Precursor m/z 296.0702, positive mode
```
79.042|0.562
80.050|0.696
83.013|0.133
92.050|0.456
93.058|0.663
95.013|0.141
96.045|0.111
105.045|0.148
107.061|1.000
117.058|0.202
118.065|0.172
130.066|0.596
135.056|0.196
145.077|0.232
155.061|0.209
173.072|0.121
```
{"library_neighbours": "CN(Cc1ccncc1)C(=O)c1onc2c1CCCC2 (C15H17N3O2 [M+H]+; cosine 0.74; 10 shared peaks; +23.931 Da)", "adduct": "[M+H]+", "candidate_formulas": "C12H13N3O4S (+0.8 ppm), C14H15Cl2N3 (-4.7 ppm), C10H16ClFN3O2P (-7.9 ppm); 51 CHNOPSFCl formulas within 10 ppm", "formula": "C12H13N3O4S", "smiles": "CNS(=O)(=O)c1cc(C(=O)NCc2cccnc2)co1", "instrument": "Bruker timsTOF Pro 2", "collision_energy": "60 eV", "ccs": "177.3"}
